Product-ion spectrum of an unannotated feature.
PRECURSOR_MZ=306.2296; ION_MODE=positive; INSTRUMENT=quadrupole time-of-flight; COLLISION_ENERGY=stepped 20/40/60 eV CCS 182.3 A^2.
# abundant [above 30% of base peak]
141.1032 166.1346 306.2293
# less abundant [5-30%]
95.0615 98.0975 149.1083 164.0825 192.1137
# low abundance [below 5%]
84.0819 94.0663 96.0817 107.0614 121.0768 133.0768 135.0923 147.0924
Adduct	[M+H]+
Precursor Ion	C16H28N5O+
Fragments	166.1346 C9H16N3+, 164.0825 C8H10N3O+, 141.1032 C7H13N2O+, 98.0975 C6H12N+, 95.0615 C5H7N2+
Formula	C16H27N5O
Smiles	Cc1n[nH]cc1C1CCN(C(=O)NC2CCN(C)CC2)CC1
